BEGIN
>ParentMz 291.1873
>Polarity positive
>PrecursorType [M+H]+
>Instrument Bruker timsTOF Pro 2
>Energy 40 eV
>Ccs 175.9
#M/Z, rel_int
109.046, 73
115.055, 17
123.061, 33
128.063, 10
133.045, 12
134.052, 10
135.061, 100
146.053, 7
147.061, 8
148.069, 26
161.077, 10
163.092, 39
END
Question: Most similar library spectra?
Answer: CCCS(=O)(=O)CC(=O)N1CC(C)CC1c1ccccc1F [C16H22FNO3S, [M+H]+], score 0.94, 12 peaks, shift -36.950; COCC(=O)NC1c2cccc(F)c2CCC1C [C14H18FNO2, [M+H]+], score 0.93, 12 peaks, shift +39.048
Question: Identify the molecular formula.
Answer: C17H23FN2O
Question: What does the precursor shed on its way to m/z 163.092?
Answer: C6H12N2O
Question: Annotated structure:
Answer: CC1(c2ccc(F)cc2)CC(NCCC2CCC(=O)N2)C1
